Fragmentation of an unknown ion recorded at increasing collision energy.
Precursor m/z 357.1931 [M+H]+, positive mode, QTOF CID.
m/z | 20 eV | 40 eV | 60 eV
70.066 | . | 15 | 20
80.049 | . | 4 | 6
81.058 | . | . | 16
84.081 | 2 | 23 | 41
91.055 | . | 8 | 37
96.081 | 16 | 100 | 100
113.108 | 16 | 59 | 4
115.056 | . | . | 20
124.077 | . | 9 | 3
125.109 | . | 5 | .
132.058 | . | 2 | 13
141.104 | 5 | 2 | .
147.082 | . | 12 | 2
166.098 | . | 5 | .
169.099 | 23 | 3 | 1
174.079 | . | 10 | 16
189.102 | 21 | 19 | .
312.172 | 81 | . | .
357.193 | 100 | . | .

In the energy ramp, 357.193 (C19H25N4O3+) starts as the base peak and 96.081 (C6H10N+) ends as it.
1. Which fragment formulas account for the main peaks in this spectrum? 312.172 C18H22N3O2+, 189.102 C11H13N2O+, 174.079 C10H10N2O+, 147.082 C10H11O+, 132.058 C7H6N3+, 115.056 C9H7+, 113.108 C6H13N2+, 96.081 C6H10N+
2. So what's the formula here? C19H24N4O3
3. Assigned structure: COc1cccc(C2(c3noc(CN4CCCCC(N)C4=O)n3)CC2)c1
4. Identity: 3-amino-1-({3-[1-(3-methoxyphenyl)cyclopropyl]-1,2,4-oxadiazol-5-yl}methyl)azepan-2-one
